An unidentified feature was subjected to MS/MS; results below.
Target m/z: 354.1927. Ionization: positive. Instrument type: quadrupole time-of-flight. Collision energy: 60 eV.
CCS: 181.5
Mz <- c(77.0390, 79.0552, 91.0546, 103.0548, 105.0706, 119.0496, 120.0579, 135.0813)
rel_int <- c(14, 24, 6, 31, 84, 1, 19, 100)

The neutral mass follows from [M+H]+ as 354.1927 - 1.0073 = 353.1854 Da.
formula_candidates=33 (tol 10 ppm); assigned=C19H23N5O2; error=+0.7 ppm; rdbe=11
Interpretation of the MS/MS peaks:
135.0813 C9H11O+, loss of C10H13N5O
105.0706 C8H9+, loss of C11H15N5O2
103.0548 C8H7+, loss of C11H17N5O2
91.0546 C7H7+, loss of C12H17N5O2; benzyl/tropylium
79.0552 C6H7+, loss of C13H17N5O2
77.0390 C6H5+, loss of C13H19N5O2; phenyl
Fragment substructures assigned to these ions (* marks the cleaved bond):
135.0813 *CCc1ccc(OC)cc1
105.0706 *CCc1ccc(*)cc1
103.0548 *CCc1ccc(*)cc1
91.0546 *Cc1ccc(*)cc1
Correct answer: COc1ccc(CCN2CC(OC)CC2c2nnc3cnccn23)cc1 with formula C19H23N5O2
